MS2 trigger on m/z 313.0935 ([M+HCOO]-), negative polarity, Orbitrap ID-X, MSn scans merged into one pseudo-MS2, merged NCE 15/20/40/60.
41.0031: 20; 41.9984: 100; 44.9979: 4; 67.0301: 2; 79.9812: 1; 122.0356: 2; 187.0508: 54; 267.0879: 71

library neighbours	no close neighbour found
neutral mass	268.0960
formula	C14H12N4O2
precursor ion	C15H13N4O4-
diagnostic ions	41.9984 = cyanate
groups	amide, benzene ring, imidazole
smiles	O=C(NCc1cnc[nH]1)c1cc(-c2ccccc2)no1
